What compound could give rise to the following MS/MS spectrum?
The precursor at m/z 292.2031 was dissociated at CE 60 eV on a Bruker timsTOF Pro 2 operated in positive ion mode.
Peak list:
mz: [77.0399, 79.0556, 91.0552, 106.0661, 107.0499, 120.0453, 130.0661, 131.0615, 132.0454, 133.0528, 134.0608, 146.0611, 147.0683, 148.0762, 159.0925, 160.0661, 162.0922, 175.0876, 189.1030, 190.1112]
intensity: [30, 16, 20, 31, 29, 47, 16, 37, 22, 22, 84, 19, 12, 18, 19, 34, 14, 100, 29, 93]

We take [M+H]+, so the intact neutral weighs 292.2031 - 1.0073 = 291.1958 Da.
Formula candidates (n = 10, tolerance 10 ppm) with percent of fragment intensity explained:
C14H30NO3P -1.7 ppm, 18%
C16H25N3O2 +3.9 ppm, 95%
C11H26ClN7 +6.9 ppm, 71%
C9H22FN9O +9.2 ppm, 48%
C21H25N -9.9 ppm, 16%
Preferred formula C16H25N3O2 -- +3.9 ppm, RDBE 6, strongest fragment support.
Diagnostic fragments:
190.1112 C11H14N2O+, loss of C5H12NO
175.0876 C10H11N2O+, loss of C6H15NO
134.0608 C8H8NO+, loss of C8H18N2O
120.0453 C7H6NO+, loss of C9H20N2O
106.0661 C7H8N+, loss of C9H18N2O2
Which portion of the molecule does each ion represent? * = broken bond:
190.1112 *N1CCN(c2ccccc2OC)CC1
175.0876 *Oc1ccccc1N1CCN(*)CC1
120.0453 *N(*)c1ccccc1OC
Compound: N-ethyl-3-[4-(2-methoxyphenyl)piperazin-1-yl]propanamide. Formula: C16H25N3O2. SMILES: CCNC(=O)CCN1CCN(c2ccccc2OC)CC1.
